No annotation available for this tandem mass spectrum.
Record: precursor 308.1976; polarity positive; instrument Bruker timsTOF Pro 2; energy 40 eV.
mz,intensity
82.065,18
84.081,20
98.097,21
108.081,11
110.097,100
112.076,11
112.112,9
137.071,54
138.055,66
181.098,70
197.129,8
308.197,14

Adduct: [M+H]+
Formula: C16H25N3O3
Smiles: CCCc1cc(C(=O)N2CCOC3CCN(CC)CC32)no1
